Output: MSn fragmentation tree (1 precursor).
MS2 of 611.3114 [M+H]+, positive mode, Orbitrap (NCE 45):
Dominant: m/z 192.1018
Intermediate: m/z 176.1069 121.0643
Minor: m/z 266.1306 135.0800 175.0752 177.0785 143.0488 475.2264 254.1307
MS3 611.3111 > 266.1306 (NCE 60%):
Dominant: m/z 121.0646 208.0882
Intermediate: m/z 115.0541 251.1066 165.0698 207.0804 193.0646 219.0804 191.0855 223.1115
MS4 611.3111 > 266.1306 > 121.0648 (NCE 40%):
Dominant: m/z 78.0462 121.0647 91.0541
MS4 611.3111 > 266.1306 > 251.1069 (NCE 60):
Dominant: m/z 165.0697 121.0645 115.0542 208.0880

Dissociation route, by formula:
C37H43N2O6+ -(C19H25N2O4)-> C18H18O2+ -(C10H9O)-> C8H9O+
C37H43N2O6+ -(C19H25N2O4)-> C18H18O2+ -(CH3)-> C17H15O2+
FORMULA: C37H42N2O6
SMILES: COc1ccc(CC2c3cc(Oc4cc(CC5c6cc(O)c(OC)cc6CCN5C)ccc4O)c(OC)cc3CCN2C)cc1
NAME: Isoliensinine
MAIN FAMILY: Nelumbonaceae
